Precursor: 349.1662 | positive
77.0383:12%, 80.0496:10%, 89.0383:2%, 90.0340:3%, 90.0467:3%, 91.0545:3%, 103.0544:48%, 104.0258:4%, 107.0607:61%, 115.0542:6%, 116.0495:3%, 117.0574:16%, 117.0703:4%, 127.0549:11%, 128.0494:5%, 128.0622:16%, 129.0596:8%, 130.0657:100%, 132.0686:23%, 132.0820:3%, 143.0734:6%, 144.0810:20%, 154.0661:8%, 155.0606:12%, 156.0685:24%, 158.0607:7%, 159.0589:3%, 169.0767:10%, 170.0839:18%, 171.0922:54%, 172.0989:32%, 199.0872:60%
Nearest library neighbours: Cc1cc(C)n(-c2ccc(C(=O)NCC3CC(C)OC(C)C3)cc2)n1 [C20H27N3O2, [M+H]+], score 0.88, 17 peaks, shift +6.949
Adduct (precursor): [M+H]+
Candidate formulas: C12H22ClFN8O (0.0 ppm), C11H22FN8O2P (+0.5 ppm), C20H20N4O2 (+0.9 ppm), C10H21FN10OS (-4.4 ppm), C10H23F3N6O2S (+9.7 ppm); 62 CHNOPSFCl formulas within 10 ppm
Provide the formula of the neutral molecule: C20H20N4O2
Which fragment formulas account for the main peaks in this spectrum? 199.0872 C12H11N2O+, 172.0989 C11H12N2+, 171.0922 C11H11N2+, 156.0685 C10H8N2+, 107.0607 C6H7N2+
Key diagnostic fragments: 77.0383 = phenyl
SMILES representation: CC(=O)Nc1ccc(NC(=O)c2ccc(-n3nc(C)cc3C)cc2)cc1
Instrument: Bruker timsTOF Pro 2
Which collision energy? 60 eV
Collision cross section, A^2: 178.2
